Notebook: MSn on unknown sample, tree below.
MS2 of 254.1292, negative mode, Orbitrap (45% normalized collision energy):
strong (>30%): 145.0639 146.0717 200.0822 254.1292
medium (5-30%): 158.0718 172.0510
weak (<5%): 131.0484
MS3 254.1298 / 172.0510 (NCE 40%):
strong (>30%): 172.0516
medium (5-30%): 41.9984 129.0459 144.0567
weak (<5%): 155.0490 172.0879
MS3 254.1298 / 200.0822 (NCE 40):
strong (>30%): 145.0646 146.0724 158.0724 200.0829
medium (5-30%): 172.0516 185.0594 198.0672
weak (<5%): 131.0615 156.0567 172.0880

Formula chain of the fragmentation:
C15H16N3O-, minus C6H10 gives C9H6N3O-
C15H16N3O-, minus C4H6 gives C11H10N3O-
adduct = [M-H]-
formula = C15H17N3O
smiles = Cc1nc2ccc(NC(=O)C3CC4CC4C3)cc2[nH]1
